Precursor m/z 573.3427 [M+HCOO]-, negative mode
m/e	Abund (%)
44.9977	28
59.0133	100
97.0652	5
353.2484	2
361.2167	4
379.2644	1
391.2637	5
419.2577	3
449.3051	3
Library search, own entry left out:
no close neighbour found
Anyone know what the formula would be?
C32H48O6
Can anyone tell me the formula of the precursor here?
C33H49O8-
Propose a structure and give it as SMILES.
C1CC2(C)C(CCC3(C)C2C(O)CC2=C(C(C)CC(OC(C)=O)C4OC4(C)C)C(=O)CC23C)C(C)(C)C1=O
Name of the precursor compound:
Alisol C monoacetate
Instrument:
Orbitrap ID-X
Which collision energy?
NCE 60
